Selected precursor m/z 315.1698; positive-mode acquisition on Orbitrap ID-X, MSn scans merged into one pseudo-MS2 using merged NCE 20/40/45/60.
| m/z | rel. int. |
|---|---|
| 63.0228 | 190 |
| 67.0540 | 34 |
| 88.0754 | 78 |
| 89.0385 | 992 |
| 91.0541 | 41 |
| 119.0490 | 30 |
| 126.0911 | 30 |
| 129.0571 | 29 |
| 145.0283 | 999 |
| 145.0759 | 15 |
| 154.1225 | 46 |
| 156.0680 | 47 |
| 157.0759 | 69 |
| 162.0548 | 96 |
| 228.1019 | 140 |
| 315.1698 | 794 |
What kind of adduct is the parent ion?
[M+H]+
Best-fit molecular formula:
C18H22N2O3
Can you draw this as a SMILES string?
O=C(NCC1(N2CCOCC2)CCC1)c1cc2ccccc2o1
